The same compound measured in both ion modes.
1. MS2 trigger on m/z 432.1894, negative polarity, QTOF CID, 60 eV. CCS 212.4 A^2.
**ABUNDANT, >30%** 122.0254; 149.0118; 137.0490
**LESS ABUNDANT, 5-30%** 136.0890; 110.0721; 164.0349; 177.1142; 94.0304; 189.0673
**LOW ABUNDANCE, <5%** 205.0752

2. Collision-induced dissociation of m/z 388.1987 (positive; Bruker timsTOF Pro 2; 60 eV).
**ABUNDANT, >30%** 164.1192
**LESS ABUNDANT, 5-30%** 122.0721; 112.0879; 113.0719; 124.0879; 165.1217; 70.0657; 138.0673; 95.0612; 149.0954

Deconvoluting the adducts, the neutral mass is 387.1912 from 432.1894 as [M+HCOO]-; 387.1914 from 388.1987 as [M+H]+.
Formula	C19H25N5O4
Fragments	from the [M+H]+ precursor, 164.1192 C9H14N3+, 124.0879 C6H10N3+, 122.0721 C6H8N3+, 113.0719 C5H9N2O+, 112.0879 C5H10N3+
Smiles	COc1ccc(NC(=O)NC2CCCN(c3cc(C)nn3C)C2=O)cc1OC
